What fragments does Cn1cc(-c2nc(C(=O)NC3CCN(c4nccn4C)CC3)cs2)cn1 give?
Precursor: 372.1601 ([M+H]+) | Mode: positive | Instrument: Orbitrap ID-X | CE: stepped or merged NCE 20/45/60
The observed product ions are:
# Dominant (> 30 %)
110.0710 [C5H8N3+] 372.1592 [C17H22N7OS+]
# Intermediate (5–30 %)
136.0867 [C7H10N3+] 164.1182 [C9H14N3+] 210.0332
# Minor (≤ 5 %)
69.0444 [C3H5N2+] 120.0553 [C6H6N3+]
